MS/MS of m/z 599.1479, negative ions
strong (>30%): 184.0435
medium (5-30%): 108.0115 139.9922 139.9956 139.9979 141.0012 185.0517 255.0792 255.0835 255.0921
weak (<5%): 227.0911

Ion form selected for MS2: [2M-H]-. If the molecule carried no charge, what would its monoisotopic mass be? 300.0780. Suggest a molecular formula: C12H16N2O5S. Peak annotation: 255.0792 C11H15N2O3S-, 184.0435 C8H10NO2S-, 141.0012 C6H5O2S-, 108.0115 C2H6NO2S-. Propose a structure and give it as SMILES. CC(NC(=O)c1ccc(S(=O)(=O)N(C)C)cc1)C(=O)O. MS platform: Bruker timsTOF Pro 2. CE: 60 eV. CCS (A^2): 227.9.
